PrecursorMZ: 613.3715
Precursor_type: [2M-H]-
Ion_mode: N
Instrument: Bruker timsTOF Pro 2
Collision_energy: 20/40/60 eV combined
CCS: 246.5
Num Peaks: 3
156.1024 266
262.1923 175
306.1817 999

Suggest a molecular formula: C16H25N3O3. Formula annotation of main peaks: 306.1817 C16H24N3O3-, 262.1923 C15H24N3O-, 156.1024 C8H14NO2-. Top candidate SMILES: Cc1nn(C)cc1CCC(=O)NC1(C(=O)O)CCC(C)CC1. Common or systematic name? 1-[3-(1,3-dimethyl-1H-pyrazol-4-yl)propanamido]-4-methylcyclohexane-1-carboxylic acid.
